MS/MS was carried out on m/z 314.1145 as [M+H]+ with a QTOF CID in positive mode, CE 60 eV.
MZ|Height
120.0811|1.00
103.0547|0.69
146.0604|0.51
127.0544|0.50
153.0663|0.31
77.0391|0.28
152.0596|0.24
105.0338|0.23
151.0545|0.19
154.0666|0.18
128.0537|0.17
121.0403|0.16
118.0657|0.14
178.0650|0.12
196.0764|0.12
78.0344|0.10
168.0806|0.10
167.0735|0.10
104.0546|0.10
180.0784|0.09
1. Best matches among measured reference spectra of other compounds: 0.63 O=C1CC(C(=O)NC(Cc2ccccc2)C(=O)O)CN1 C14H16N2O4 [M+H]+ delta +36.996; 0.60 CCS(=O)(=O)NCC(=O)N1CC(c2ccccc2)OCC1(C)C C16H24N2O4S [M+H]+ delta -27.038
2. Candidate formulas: C13H16FN3O5 (-0.6 ppm), C13H22ClF2NOS (-2.1 ppm), C16H15N3O4 (+3.1 ppm), C9H20FN5O2S2 (+9.5 ppm); 45 CHNOPSFCl formulas within 10 ppm
3. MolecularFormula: C16H15N3O4
4. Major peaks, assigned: 180.0784 C8H10N3O2+, 146.0604 C9H8NO+, 121.0403 C6H5N2O+, 120.0811 C8H10N+, 118.0657 C8H8N+, 103.0547 C8H7+, 78.0344 C5H4N+, 77.0391 C6H5+
5. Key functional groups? carboxylic acid, amide, benzene ring, pyridine
6. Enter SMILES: CC(NC(=O)c1ccc(C(=O)O)nc1)(C(N)=O)c1ccccc1
